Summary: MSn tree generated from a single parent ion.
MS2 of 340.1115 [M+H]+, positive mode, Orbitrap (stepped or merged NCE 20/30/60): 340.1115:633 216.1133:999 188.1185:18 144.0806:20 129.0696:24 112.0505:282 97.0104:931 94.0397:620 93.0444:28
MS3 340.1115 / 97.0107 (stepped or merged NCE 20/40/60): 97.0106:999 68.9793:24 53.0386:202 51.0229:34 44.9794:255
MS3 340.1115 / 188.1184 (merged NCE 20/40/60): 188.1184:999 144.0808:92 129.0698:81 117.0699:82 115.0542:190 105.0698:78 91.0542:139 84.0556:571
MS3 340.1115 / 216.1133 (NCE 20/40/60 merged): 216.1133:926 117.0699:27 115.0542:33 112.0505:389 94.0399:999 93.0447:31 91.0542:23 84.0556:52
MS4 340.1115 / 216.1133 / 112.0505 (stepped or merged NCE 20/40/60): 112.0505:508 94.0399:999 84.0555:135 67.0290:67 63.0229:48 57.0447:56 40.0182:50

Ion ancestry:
C18H18N3O2S+, minus C13H13N3O2 gives C5H5S+
C18H18N3O2S+, minus C7H4O2S gives C11H14N3+
C18H18N3O2S+, minus C6H4OS gives C12H14N3O+, minus C8H8 gives C4H6N3O+
Q: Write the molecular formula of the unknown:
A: C18H17N3O2S
Q: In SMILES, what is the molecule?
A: O=C(Cc1ccsc1)N1CC(c2ccccc2)C(c2ncon2)C1
